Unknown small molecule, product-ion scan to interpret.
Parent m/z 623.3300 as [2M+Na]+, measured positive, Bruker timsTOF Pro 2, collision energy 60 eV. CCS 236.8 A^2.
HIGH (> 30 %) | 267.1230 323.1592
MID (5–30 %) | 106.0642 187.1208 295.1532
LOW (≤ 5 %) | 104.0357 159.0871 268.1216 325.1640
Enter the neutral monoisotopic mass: 300.1699
State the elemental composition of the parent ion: C30H40N12NaO2+
Product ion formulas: 323.1592 C15H20N6NaO+; 268.1216 C14H14N5O+; 106.0642 C7H8N+
Fragment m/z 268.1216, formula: C14H14N5O+
Top-ranked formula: C15H20N6O
Hydrogen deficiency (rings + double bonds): 9
Can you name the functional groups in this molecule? amide; pyrrolidine; pyrazole
Identify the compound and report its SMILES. O=C(Cc1ccn[nH]1)N1CCCC1Cn1cc(C2CC2)nn1
